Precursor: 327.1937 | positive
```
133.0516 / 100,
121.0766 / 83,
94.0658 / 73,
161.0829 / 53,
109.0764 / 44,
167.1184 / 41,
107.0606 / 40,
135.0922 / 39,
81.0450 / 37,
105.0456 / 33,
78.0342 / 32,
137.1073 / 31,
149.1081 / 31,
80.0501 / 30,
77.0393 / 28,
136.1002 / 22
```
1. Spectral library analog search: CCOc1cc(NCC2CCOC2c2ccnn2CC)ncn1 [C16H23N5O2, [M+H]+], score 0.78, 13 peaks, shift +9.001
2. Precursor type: [M+H]+
3. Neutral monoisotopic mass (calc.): 326.1855
4. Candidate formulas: C15H27N4O2P (-2.3 ppm), C17H22N6O (+2.8 ppm), C14H32ClN2O2P (-7.9 ppm); 32 CHNOPSFCl formulas within 10 ppm
5. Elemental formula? C17H22N6O
6. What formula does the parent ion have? C17H23N6O+
7. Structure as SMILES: CCn1cc(C2OCCC2CNc2[nH]nc(C3CC3)c2C#N)cn1
8. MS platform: Bruker timsTOF Pro 2
9. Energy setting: 60 eV
10. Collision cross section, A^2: 181.1
